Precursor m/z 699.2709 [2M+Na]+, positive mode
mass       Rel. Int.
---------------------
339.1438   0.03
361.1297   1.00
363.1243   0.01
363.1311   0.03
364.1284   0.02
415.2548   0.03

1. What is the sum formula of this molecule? C15H22N4O3S
2. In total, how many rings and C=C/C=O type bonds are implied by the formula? 7
3. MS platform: Bruker timsTOF Pro 2
4. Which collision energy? 20 eV
5. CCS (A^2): 243.3
